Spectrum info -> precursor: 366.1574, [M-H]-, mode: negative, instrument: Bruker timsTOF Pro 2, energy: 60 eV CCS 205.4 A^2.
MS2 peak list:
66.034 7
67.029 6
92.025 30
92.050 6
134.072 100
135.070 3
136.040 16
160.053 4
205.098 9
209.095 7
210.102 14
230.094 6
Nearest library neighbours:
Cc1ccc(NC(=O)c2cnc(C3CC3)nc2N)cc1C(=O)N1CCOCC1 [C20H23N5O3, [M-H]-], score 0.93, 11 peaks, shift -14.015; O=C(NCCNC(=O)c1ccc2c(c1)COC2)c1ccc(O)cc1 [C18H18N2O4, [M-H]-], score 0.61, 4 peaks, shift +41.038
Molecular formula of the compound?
C19H21N5O3
Peak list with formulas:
210.102 C13H12N3-, 205.098 C11H13N2O2-, 134.072 C7H8N3-, 92.025 C4H2N3-, 66.034 C4H4N-
What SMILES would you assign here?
Nc1nc(C2CC2)ncc1C(=O)Nc1cccc(C(=O)N2CCOCC2)c1
